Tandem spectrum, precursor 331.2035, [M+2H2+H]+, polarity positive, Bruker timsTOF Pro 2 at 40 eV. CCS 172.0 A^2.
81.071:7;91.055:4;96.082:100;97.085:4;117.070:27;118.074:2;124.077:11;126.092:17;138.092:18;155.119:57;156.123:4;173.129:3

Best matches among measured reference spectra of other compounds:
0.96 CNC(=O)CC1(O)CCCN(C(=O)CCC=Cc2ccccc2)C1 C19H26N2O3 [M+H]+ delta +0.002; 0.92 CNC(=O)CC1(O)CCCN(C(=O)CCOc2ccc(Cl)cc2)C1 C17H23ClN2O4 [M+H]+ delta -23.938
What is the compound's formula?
C16H26N2O3S
What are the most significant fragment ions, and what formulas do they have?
126.092 C7H12NO+; 124.077 C7H10NO+; 117.070 C9H9+; 96.082 C6H10N+; 91.055 C7H7+
List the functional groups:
amide; sulfonamide; benzene ring
Putative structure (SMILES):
c1ccc(C(C)(C)CNC(=O)CCS(=O)(=O)N(C)C)c(C)c1
Common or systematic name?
3-(dimethylsulfamoyl)-N-[2-methyl-2-(2-methylphenyl)propyl]propanamide
